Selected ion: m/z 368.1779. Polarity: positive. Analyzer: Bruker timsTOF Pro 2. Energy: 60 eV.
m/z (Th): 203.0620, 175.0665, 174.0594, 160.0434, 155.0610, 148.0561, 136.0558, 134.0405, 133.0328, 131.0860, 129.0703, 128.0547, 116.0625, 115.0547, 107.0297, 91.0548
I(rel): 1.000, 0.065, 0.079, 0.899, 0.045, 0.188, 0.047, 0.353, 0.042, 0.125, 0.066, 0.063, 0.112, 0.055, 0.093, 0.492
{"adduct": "[M+H]+", "formula": "C21H22FN3O2", "smiles": "Cc1cc(C(=O)NC(CCO)Cc2ccccc2)nn1-c1ccc(F)cc1"}
